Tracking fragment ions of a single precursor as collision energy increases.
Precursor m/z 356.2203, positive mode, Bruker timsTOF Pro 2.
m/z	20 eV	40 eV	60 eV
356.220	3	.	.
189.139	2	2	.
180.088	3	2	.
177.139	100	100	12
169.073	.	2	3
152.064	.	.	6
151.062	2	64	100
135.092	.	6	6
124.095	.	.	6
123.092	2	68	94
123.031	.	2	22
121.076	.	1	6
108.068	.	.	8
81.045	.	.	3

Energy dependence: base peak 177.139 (C11H17N2+) at low CE -> 151.062 (C6H7N4O+) at high CE.
ADDUCT: [M+H]+
FORMULA: C18H25N7O
SMILES: CC1(C)CN(C(=O)c2nc3n(n2)CCCN3)C1c1nccn1CC1CC1
